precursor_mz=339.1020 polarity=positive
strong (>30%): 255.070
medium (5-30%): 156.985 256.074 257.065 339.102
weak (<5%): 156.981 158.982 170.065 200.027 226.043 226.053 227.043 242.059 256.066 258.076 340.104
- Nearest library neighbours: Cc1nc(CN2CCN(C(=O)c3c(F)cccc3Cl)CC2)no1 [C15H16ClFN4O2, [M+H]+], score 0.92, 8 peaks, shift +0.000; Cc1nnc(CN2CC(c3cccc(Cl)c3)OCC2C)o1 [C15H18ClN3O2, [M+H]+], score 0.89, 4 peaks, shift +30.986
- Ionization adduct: [M+H]+
- Neutral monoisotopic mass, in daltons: 338.0946
- Possible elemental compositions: C15H16ClFN4O2 (+0.4 ppm), C17H20Cl2N2O (-1.6 ppm), C11H14F4N6S (+3.1 ppm); 93 CHNOPSFCl formulas within 10 ppm
- Empirical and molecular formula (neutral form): C15H16ClFN4O2
- Main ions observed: 255.070 C12H13ClFN2O+, 200.027 C9H8ClFNO+, 156.985 C7H3ClFO+
- What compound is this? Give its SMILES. Cc1nc(CN2CCN(C(=O)c3ccc(Cl)c(F)c3)CC2)no1
- Which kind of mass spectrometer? Bruker timsTOF Pro 2
- Energy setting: 20 eV
- Collision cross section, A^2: 184.5
